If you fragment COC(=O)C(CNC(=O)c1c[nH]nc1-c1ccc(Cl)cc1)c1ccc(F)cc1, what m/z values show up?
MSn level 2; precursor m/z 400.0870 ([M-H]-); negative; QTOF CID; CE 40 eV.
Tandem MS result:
220.029 100 C10H7ClN3O-
177.022 87 C9H6ClN2-
202.019 39
232.028 19 C11H7ClN3O-
135.025 12
167.050 4
